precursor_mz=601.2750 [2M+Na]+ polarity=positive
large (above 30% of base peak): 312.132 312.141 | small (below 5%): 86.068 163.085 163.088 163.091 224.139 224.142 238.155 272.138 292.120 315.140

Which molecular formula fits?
C15H19N3O3
Exercise: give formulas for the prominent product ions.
312.132 C15H19N3NaO3+; 272.138 C15H18N3O2+; 163.085 C7H12N2NaO+
Title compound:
6-methyl-2-oxo-N-{6-oxo-5-azaspiro[3.5]nonan-9-yl}-1,2-dihydropyridine-3-carboxamide
Elucidated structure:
Cc1ccc(C(=O)NC2CCC(=O)NC23CCC3)c(=O)[nH]1
Instrument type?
Bruker timsTOF Pro 2
Which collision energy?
40 eV
CCS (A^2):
243.3
